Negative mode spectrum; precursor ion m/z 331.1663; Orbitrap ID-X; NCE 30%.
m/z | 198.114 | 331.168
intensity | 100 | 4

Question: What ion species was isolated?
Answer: [M-H]-
Question: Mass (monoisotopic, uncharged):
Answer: 332.1736
Question: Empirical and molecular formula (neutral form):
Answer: C18H24N2O4
Question: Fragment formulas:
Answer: 198.114 C10H16NO3-
Question: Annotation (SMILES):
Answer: Cc1ccncc1CC(=O)N1CCC(C2CCC(C(=O)O)O2)CC1
